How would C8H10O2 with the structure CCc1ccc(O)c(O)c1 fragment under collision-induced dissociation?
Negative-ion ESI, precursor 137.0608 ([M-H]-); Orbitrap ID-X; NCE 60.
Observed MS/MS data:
122.037, 100 | 93.034, 15 | 137.060, 12 | 121.029, 6
